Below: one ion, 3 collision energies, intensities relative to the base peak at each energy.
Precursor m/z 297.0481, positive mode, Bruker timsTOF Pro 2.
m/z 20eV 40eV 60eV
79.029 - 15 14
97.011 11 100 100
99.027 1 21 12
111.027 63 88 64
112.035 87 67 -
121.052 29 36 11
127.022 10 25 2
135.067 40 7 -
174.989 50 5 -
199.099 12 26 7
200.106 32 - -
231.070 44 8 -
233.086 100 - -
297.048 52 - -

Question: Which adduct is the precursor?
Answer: [M+H]+
Question: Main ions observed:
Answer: 174.989 C6H7O2S2+, 121.052 C5H5N4+, 112.035 C6H8S+, 111.027 C6H7S+, 99.027 C5H7S+, 97.011 C5H5S+, 79.029 C4H3N2+
Question: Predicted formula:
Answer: C11H12N4O2S2
Question: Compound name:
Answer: N-(4-cyano-1-methyl-1H-pyrazol-3-yl)-4,5-dimethylthiophene-2-sulfonamide
Question: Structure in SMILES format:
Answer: Cc1cc(S(=O)(=O)Nc2nn(C)cc2C#N)sc1C
